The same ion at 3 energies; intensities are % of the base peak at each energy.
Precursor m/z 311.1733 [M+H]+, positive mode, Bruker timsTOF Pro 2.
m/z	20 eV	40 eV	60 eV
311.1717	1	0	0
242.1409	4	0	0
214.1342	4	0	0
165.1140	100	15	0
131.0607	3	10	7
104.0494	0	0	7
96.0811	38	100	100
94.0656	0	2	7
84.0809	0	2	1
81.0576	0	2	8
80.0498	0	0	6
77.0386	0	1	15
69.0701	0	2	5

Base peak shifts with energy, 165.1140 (C8H13N4+) first, then 96.0811 (C6H10N+) at the top of the ramp.
fragments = 165.1140 C8H13N4+, 96.0811 C6H10N+, 77.0386 C6H5+
formula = C15H18N8
smiles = c1ccc(-n2nnnc2CN2CCCC2Cn2cncn2)cc1
name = 1-phenyl-5-({2-[(1H-1,2,4-triazol-1-yl)methyl]pyrrolidin-1-yl}methyl)-1H-1,2,3,4-tetrazole
